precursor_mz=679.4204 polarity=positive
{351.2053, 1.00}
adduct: [2M+Na]+
formula: C20H28N2O2
fragments: 351.2053 C20H28N2NaO2+
instrument: Bruker timsTOF Pro 2
collision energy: 60 eV
ccs: 259.4
